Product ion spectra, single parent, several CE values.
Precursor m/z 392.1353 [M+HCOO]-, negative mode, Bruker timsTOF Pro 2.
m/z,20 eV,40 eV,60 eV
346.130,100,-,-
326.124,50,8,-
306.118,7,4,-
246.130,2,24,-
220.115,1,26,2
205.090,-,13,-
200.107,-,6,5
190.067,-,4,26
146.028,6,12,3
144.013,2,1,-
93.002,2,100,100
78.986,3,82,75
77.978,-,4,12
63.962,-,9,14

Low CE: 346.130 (C16H22F2NO3S-) most intense. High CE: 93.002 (C2H5O2S-) most intense.
Formula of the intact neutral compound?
C16H23F2NO3S
Structure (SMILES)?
CC(C)(C)C(NC(=O)CCCS(C)(=O)=O)c1ccc(F)cc1F
